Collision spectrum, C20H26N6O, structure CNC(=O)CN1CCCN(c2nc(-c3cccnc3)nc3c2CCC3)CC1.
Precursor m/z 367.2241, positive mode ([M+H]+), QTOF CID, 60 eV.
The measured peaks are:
strong (>30%): 196.088 [C12H10N3+] 225.114 [C13H13N4+] 239.130 [C14H15N4+] 265.145 [C16H17N4+]
medium (5-30%): 94.065 [C6H8N+] 105.045 107.061 [C6H7N2+] 121.076 [C7H9N2+] 135.092 [C8H11N2+] 169.076 [C11H9N2+] 198.103 [C12H12N3+] 211.103 212.115 213.115 [C12H13N4+] 223.100 [C13H11N4+] 224.111 237.114 [C14H13N4+] 249.114 [C15H13N4+] 251.129 [C15H15N4+] 253.145 [C15H17N4+]
Ion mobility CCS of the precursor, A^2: 184.3
